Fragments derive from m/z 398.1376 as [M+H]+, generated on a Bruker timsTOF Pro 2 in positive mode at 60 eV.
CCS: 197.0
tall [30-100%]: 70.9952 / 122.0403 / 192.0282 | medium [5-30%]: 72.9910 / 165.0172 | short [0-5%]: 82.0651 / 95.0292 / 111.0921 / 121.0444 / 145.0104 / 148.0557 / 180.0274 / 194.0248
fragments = 192.0282 C10H7FNS+; 82.0651 C5H8N+; 70.9952 C3H3S+
formula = C18H24FN3O2S2
groups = tertiary amine, sulfonamide, benzene ring, piperidine, thiazole, aryl fluoride
smiles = CCCS(=O)(=O)NC1CCN(Cc2csc(-c3ccc(F)cc3)n2)CC1
name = N-(1-{[2-(4-fluorophenyl)-1,3-thiazol-4-yl]methyl}piperidin-4-yl)propane-1-sulfonamide
